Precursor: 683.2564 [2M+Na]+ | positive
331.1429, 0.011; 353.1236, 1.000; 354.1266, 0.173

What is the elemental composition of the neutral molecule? C16H18N4O4. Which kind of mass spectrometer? Bruker timsTOF Pro 2. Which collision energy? 40 eV. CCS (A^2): 249.9.
